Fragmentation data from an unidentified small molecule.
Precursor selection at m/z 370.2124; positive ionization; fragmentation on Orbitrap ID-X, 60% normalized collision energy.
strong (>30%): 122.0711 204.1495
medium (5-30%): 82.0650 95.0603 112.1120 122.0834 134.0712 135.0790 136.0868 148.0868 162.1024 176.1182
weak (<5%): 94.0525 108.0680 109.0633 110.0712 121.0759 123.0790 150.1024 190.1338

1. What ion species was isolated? [M+H]+
2. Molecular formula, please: C21H27N3O3
3. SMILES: CCOC(=O)c1ccc(OCCC2CCN(c3ccc(C)nn3)CC2)cc1
4. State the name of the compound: Pirodavir
